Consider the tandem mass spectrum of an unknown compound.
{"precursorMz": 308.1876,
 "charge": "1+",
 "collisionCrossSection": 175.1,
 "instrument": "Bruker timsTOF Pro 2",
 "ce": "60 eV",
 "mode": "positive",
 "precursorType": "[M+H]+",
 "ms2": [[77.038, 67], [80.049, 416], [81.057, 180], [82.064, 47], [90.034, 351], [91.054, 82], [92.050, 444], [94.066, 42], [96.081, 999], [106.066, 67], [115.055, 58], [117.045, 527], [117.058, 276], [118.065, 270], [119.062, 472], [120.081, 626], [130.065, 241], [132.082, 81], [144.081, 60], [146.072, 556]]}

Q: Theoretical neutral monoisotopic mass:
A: 307.1797
Q: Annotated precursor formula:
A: C18H22N5+
Q: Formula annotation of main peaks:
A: 146.072 C8H8N3+; 120.081 C8H10N+; 119.062 C7H7N2+; 117.045 C7H5N2+; 96.081 C6H10N+
Q: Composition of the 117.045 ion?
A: C7H5N2+
Q: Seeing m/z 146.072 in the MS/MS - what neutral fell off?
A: C10H14N2
Q: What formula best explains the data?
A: C18H21N5
Q: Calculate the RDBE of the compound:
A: 11
Q: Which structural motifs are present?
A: tertiary amine, aniline nitrogen, nitrile, pyridine, pyrrolidine
Q: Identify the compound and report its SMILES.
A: Cc1ccc(C#N)c(NCC2CCN(C)C2c2cccnc2)n1
